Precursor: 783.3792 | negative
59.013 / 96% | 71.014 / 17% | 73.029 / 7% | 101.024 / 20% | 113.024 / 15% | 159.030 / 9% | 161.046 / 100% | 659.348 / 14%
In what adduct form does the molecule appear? [M+HCOO]-
Molecular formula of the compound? C38H58O14
Which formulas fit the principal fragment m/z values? 161.046 C6H9O5-, 101.024 C4H5O3-, 59.013 C2H3O2-
Compound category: Lipids and lipid-like molecules > Steroids and steroid derivatives > Steroid lactones
Biosynthetic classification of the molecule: Terpenoids > Steroids > Cardenolides
SMILES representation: COC1CC(OC2CCC3(C)C(CCC4C3CCC3(C)C(C5=CC(=O)OC5)C(OC(C)=O)CC43O)C2)OC(C)C1OC1OC(CO)C(O)C(O)C1O
What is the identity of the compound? Urechitoxin
Instrument: Orbitrap ID-X
Energy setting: NCE 20
